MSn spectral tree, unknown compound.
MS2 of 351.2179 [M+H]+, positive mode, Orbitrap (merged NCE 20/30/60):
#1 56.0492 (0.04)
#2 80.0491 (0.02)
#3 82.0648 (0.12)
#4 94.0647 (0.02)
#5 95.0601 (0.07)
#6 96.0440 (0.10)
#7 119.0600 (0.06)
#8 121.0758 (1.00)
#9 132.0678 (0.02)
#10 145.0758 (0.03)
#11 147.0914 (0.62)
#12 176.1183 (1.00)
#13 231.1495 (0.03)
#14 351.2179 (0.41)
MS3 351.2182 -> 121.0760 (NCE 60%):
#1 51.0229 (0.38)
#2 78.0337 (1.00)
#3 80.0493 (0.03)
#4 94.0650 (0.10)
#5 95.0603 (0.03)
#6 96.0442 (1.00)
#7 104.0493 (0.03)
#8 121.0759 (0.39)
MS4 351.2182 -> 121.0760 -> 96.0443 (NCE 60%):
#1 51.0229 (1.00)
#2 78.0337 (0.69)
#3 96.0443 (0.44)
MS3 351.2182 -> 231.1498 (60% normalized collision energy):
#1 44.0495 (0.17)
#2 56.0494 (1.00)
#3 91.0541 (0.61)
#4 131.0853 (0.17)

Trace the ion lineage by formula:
C21H27N4O+ -(C14H18N2O)-> C7H9N2+
C21H27N4O+ -(C7H8N2)-> C14H19N2O+
1. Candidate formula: C21H26N4O
2. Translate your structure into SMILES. O=C(CN1CCN(c2ccccn2)CC1)N1CC(Cc2ccccc2)C1
